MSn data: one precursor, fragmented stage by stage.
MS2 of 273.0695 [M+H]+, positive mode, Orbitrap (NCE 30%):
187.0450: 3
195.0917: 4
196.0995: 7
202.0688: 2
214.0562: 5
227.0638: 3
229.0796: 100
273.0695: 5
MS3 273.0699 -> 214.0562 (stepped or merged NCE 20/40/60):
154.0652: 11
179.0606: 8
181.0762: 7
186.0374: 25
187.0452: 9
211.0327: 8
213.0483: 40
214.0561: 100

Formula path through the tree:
C14H13N2O2S+ -(C2H3O2)-> C12H10N2S+
1. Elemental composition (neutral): C14H12N2O2S
2. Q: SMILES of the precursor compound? Cc1cc(C)c2c(-n3cccc3)c(C(=O)O)sc2n1
